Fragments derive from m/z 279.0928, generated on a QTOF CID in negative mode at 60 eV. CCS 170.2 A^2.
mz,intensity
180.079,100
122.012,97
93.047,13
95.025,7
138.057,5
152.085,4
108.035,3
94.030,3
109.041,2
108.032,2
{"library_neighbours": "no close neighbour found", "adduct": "[M-H]-", "formula": "C12H16N4O2S", "precursor_ion": "C12H15N4O2S-", "groups": "amide; lactam", "smiles": "CC1CC(C(=O)Nc2nc(C3CC3)ns2)CC(=O)N1"}
